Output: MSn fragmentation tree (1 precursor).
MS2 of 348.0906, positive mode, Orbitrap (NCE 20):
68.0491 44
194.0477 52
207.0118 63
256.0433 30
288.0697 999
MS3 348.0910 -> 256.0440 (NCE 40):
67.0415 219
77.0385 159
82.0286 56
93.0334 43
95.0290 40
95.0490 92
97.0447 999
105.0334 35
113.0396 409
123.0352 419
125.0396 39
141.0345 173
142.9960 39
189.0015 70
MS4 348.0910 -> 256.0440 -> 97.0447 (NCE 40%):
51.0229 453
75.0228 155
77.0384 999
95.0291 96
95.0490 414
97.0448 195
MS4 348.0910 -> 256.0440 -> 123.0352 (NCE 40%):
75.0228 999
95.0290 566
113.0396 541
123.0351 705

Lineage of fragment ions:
C14H19FNO6S+ -(C3H8O3)-> C11H11FNO3S+ -(C5H5NO3S)-> C6H6F+
C14H19FNO6S+ -(C3H8O3)-> C11H11FNO3S+ -(C8H2FO)-> C3H9NO2S+
Question: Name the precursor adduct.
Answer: [M+H]+
Question: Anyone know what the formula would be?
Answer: C14H18FNO6S
Question: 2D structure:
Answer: COC(=O)C1CC(OC)CN1S(=O)(=O)c1cc(F)ccc1OC
